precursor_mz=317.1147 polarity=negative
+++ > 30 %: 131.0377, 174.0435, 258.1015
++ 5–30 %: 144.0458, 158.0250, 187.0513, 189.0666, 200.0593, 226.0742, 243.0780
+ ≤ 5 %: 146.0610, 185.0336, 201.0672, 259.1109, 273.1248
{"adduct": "[M-H]-", "formula": "C16H18N2O5", "precursor_ion": "C16H17N2O5-", "fragments": "258.1015 C14H14N2O3-; 243.0780 C13H11N2O3-; 189.0666 C10H9N2O2-; 174.0435 C9H6N2O2-; 131.0377 C8H5NO-", "rdbe": "9", "smiles": "c1c(OC)ccc2[nH]c(C(=O)N3CCC(OC)(C(=O)O)C3)cc12", "instrument": "Bruker timsTOF Pro 2", "collision_energy": "40 eV", "ccs": "175.9"}
